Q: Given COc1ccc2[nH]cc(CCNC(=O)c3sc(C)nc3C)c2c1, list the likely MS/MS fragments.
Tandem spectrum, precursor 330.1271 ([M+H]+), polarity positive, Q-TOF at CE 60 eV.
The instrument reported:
LARGE [>30%] at m/z 70.9954 112.0221 114.0382 130.0658 131.0737 140.0174 143.0739 159.0686.
Collision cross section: 170.4
